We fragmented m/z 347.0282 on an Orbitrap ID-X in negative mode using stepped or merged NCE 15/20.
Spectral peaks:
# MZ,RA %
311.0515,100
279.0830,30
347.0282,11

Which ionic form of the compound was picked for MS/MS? [M+Cl]-. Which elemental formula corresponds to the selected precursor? C12H17BrClN4O-. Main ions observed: 311.0515 C12H16BrN4O-. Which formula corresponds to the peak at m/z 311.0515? C12H16BrN4O-. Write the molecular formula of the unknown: C12H17BrN4O. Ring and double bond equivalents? 6. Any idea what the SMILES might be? NC1CC2CC(C(=O)NCc3[nH]ncc3Br)CC12.
